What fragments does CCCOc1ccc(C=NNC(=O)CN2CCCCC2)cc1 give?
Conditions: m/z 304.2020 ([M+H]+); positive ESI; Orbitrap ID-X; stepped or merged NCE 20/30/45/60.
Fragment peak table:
m/z: 98.096 Int.: 100 (C6H12N+) | m/z: 304.202 Int.: 59 (C17H26N3O2+) | m/z: 124.076 Int.: 13 (C7H10NO+) | m/z: 141.102 Int.: 11 (C7H13N2O+) | m/z: 70.065 Int.: 7 (C4H8N+) | m/z: 69.070 Int.: 5 (C5H9+) | m/z: 149.096 Int.: 5 | m/z: 107.049 Int.: 4 (C7H7O+) | m/z: 55.054 Int.: 4 (C4H7+) | m/z: 96.081 Int.: 2 (C6H10N+)
